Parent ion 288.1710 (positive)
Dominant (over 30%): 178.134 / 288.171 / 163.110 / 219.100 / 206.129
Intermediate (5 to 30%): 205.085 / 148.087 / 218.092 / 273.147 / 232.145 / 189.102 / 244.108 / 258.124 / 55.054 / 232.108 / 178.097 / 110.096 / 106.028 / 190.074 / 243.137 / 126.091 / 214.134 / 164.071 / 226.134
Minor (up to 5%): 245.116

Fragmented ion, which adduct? [M+H]+. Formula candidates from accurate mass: C8H23ClFN7O (+0.2 ppm), C9H21N9S (-1.2 ppm), C16H21N3O2 (+1.2 ppm), C13H25ClF3N (+3.3 ppm), C14H26NO3P (-4.6 ppm); 9 CHNOPSFCl formulas within 5 ppm. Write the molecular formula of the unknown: C16H21N3O2. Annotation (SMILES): COc1ccc(-c2nnc3n2CCCCCC3)c(OC)c1. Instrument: Orbitrap ID-X. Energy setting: NCE 45%.
